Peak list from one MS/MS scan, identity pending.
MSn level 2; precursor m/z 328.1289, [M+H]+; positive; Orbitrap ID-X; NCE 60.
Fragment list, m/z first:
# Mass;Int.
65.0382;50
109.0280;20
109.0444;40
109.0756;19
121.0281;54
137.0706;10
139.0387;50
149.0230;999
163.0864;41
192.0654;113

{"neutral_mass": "327.1219", "precursor_ion": "C17H18N3O4+", "fragments": "192.0654 C10H10NO3+, 163.0864 C9H11N2O+, 149.0230 C8H5O3+, 121.0281 C7H5O2+, 65.0382 C5H5+", "formula": "C17H17N3O4", "rdbe": "11", "groups": "amide; benzene ring", "smiles": "O=C(NCCn1nc(C2CC2)ccc1=O)c1ccc2c(c1)OCO2"}
